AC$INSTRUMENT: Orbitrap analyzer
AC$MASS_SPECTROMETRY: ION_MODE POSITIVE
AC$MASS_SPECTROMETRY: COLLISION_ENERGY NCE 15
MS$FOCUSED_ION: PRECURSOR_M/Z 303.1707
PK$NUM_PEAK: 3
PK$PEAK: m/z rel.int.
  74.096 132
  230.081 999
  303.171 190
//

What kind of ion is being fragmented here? [M+H]+. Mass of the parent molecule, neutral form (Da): 302.1630. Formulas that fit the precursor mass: C8H24FN6O3P (+0.9 ppm), C17H22N2O3 (+1.3 ppm), C14H26ClF3O (+3.3 ppm), C15H27O4P (-4.2 ppm), C16H27ClO3 (-4.8 ppm); 13 CHNOPSFCl formulas within 5 ppm. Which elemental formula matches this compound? C17H22N2O3. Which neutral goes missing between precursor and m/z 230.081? C4H11N. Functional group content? amide; methoxy; benzene ring; pyridine. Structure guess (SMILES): CCCN(C)C(=O)CCc1cc2cc(OC)ccc2[nH]c1=O.
